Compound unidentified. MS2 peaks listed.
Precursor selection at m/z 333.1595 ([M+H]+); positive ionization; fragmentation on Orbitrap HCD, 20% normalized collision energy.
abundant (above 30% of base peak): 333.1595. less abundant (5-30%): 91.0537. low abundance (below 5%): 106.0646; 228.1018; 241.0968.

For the [M+H]+ case the neutral comes to 333.1595 - 1.0073 = 332.1522 Da.
Formula: C21H20N2O2, -0.8 ppm, RDBE 13 (one of 24 candidates at 5 ppm).
Observed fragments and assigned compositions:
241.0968 C14H13N2O2+, loss of toluene (C7H8)
91.0537 C7H7+, loss of C14H14N2O2; benzyl/tropylium
Structural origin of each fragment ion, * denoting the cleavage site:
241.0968 *N=C(C)c1c(O)c2cccc3c2n(c1=O)CCC3
91.0537 *Cc1ccccc1
Note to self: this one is CC(=NCc1ccccc1)c1c(O)c2cccc3c2n(c1=O)CCC3, C21H20N2O2.
